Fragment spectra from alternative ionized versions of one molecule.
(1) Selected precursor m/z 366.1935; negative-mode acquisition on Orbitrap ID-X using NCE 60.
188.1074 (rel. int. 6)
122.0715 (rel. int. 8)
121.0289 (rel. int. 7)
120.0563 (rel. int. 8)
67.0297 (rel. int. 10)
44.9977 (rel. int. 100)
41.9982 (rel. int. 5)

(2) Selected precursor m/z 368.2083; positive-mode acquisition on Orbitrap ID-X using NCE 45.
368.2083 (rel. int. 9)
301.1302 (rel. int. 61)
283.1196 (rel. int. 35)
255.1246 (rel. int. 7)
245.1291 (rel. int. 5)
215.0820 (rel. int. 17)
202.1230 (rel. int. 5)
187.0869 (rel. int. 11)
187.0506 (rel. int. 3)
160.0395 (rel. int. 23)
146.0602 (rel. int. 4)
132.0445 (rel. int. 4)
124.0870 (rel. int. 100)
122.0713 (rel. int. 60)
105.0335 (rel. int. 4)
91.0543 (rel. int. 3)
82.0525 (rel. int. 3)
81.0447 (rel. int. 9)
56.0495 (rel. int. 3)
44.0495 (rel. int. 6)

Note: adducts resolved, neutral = 367.2008 from 366.1935 as [M-H]-; 367.2010 from 368.2083 as [M+H]+.
{"formula": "C20H25N5O2", "fragments": "from the [M-H]- precursor, 188.1074 C12H14NO-, 120.0563 C6H6N3-, 67.0297 C3H3N2-, 41.9982 CNO-", "smiles": "O=C(NCc1ccc(C(=O)N2CCCCC2)cc1)N1CCn2cncc2C1"}
